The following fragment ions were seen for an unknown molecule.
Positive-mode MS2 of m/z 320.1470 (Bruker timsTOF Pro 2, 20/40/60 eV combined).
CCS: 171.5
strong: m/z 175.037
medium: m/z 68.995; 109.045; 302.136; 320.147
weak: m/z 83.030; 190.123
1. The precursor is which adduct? [M+H]+
2. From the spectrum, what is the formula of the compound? C15H20F3NO3
3. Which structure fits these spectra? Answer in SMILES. CN(Cc1ccc(OC(F)(F)F)cc1)CC1(O)CCOCC1
